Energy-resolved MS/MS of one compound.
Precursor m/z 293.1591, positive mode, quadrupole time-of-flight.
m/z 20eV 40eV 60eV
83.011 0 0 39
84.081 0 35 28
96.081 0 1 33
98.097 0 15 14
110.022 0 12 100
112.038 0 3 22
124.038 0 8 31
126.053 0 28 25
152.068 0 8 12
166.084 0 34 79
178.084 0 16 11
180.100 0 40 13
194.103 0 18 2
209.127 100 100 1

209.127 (C9H16F3N2+) is most intense at low collision energy but is overtaken by 110.022 (C3H3F3N+) at high collision energy.
{"adduct": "[M+H]+", "formula": "C12H19F3N4O", "smiles": "FC(F)(F)CN1CCN(Cc2nc(C)no2)C(C)(C)C1", "name": "2,2-dimethyl-1-[(3-methyl-1,2,4-oxadiazol-5-yl)methyl]-4-(2,2,2-trifluoroethyl)piperazine"}
